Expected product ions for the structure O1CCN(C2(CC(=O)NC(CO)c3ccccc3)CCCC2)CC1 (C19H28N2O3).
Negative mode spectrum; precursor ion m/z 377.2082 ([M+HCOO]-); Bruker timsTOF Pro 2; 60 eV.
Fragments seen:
<5%: 84.046 [C4H6NO-], 157.053
5-30%: 77.039 [C6H5-], 104.051 [C7H6N-], 106.066 [C7H8N-], 132.045 [C8H6NO-], 196.115 [C14H14N-]
>30%: 107.050 [C7H7O-], 214.124 [C14H16NO-]
